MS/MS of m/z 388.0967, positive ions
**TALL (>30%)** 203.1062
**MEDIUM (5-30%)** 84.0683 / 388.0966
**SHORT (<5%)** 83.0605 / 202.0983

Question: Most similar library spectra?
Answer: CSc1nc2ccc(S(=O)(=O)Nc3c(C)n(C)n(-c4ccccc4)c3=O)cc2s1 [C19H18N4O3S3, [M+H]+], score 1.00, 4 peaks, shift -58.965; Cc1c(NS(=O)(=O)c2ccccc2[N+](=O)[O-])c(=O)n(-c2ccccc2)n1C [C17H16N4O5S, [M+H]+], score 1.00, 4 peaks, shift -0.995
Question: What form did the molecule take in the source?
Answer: [M+H]+
Question: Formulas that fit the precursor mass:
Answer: C18H17N3O5S (+1.4 ppm), C21H16F3NOS (-2.7 ppm), C18H24Cl2NO2P (-7.1 ppm), C13H20ClF6NOS (+9.3 ppm); 161 CHNOPSFCl formulas within 10 ppm
Question: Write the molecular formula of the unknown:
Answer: C18H17N3O5S
Question: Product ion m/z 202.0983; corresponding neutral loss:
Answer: C7H6O4S
Question: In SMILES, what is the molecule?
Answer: Cc1c(NS(=O)(=O)c2ccc(C(=O)O)cc2)c(=O)n(-c2ccccc2)n1C
Question: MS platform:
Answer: Bruker timsTOF Pro 2
Question: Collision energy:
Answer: 20 eV
Question: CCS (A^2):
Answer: 188.1
